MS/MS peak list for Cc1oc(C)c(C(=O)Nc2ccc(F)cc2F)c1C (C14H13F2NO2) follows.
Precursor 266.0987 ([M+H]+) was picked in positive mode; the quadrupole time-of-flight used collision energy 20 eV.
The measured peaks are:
strong (>30%): 111.081 [C7H11O+] 137.060 [C8H9O2+] 266.099 [C14H14F2NO2+]
medium (5-30%): 128.031 [C6H4F2N+] 156.026 [C7H4F2NO+]
weak (<5%): 93.070 [C7H9+]
